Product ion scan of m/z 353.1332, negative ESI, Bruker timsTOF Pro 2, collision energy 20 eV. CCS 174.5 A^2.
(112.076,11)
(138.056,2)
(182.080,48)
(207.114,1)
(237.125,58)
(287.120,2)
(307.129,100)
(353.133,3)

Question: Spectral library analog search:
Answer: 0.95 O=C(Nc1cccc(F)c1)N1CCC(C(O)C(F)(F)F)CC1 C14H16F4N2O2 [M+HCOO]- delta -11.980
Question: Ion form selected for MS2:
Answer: [M+HCOO]-
Question: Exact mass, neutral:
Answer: 308.1348
Question: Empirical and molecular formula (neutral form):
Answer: C13H19F3N2O3
Question: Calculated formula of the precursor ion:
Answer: C14H20F3N2O5-
Question: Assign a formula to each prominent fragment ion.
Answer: 307.129 C13H18F3N2O3-, 182.080 C7H11F3NO-, 112.076 C6H10NO-
Question: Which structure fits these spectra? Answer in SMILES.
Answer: O=C(NC1C2COCC21)N1CCCC(O)(C(F)(F)F)CC1
